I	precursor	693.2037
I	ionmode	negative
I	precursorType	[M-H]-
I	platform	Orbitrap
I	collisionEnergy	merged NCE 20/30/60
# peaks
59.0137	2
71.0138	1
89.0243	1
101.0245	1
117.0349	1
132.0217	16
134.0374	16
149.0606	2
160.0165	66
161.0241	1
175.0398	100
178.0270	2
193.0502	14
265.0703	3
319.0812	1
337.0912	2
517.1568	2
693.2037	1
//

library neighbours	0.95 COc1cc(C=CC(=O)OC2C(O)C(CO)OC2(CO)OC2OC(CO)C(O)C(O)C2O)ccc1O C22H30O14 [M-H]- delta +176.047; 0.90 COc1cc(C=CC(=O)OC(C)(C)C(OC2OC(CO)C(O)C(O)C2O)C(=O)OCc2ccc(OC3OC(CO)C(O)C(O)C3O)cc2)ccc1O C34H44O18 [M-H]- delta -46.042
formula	C32H38O17
class	Hydroxycinnamic acids and derivatives
np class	Shikimates and Phenylpropanoids / Phenylpropanoids (C6-C3)
groups	ester; phenol; alcohol; methoxy; glycoside; benzene ring
smiles	COc1cc(C=CC(=O)OCC2OC(CO)(OC3OC(CO)C(O)C(O)C3O)C(OC(=O)C=Cc3ccc(O)c(OC)c3)C2O)ccc1O
name	helonioside A
main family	Smilacaceae
